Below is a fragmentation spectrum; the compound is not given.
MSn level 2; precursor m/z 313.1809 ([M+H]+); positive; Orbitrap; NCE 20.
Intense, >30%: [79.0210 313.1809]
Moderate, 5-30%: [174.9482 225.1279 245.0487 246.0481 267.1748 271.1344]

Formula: C20H24O3
Class: Steroids and steroid derivatives / Oxosteroids
Np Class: Terpenoids; Diterpenoids
Groups: lactone; phenol; benzene ring
Smiles: CC(C)c1ccc2c(c1O)CCC1C3=C(CCC21C)C(=O)OC3
Name: Triptophenolide
Main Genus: Tripterygium
